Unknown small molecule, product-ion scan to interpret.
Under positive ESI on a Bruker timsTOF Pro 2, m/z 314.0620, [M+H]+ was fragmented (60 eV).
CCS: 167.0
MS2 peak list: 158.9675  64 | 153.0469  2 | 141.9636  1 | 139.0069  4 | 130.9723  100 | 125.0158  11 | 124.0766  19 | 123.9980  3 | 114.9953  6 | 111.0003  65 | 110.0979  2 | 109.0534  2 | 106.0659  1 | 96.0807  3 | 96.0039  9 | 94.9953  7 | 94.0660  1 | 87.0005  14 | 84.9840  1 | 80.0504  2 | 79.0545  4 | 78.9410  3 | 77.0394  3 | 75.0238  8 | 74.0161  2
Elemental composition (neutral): C14H16ClNO3S
Canonical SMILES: C#CC(C)NC(=O)C(C)(C)S(=O)(=O)c1ccc(Cl)cc1
